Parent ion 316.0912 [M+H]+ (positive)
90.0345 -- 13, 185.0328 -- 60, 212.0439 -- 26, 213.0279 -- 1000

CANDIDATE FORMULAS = C13H12F3N3O3 (+2.7 ppm), C11H17N5O2S2 (+4.9 ppm), C8H13ClF3N7O (+5.4 ppm), C14H19FNO2PS (-6.0 ppm); 55 CHNOPSFCl formulas within 10 ppm
FORMULA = C13H12F3N3O3
FRAGMENTS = 213.0279 C9H4F3N2O+; 185.0328 C8H4F3N2+
SMILES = O=C(NC1COCC1O)c1nc(C(F)(F)F)n2ccccc12
INSTRUMENT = Bruker timsTOF Pro 2
COLLISION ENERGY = 40 eV
CCS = 164.3
